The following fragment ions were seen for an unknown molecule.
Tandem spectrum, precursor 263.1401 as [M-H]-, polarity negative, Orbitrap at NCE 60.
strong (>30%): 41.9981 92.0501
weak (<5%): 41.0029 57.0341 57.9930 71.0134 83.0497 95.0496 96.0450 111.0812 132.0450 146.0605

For [M-H]- the neutral molecule weighs 263.1401 + 1.0073 = 264.1474.
My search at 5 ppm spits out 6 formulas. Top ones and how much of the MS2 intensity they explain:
C14H20N2O3 -0.1 ppm, 100%
C7H20N8OS -2.7 ppm, 95%
C8H21N6O2P +3.8 ppm, 99%
Final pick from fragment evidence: C14H20N2O3, at -0.1 ppm, RDBE 6.
Formulas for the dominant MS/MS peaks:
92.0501 C6H6N-, loss of C8H13NO3
71.0134 C3H3O2-, loss of C11H16N2O
41.9981 CNO-, loss of C13H19NO2; cyanate
Product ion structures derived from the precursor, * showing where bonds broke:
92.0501 *Nc1ccccc1
What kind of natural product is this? Amino acids and Peptides / Small peptides / Dipeptides
Taxa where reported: Humicola fuscoatra
Annotated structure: Vorinostat (C14H20N2O3), O=C(CCCCCCC(=O)Nc1ccccc1)NO
